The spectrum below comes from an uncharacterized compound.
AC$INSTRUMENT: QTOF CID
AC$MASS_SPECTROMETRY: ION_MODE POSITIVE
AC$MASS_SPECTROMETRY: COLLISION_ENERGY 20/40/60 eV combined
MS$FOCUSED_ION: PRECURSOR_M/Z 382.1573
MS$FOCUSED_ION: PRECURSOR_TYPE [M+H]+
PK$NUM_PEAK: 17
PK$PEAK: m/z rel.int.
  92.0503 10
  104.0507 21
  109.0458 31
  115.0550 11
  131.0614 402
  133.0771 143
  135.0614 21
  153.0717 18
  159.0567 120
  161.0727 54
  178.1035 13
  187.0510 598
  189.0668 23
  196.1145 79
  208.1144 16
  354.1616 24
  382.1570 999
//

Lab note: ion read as [M+H]+, so M = 382.1573 - 1.0073 = 381.1500 Da.
Elemental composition C21H20FN3O3 (+3.0 ppm, RDBE 13), picked from 94 formulas within 10 ppm.
Candidate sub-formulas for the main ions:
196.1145 C11H15FNO+, loss of C10H6N2O2
109.0458 C7H6F+, loss of C14H15N3O3; fluorobenzyl
Cleavage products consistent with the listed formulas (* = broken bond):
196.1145 *N1CCOC(c2cccc(F)c2)C1C
109.0458 *C(*)c1cccc(F)c1
What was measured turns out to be CC1C(c2cccc(F)c2)OCCN1C(=O)Cn1c(=O)cnc2ccccc21, i.e. C21H20FN3O3.
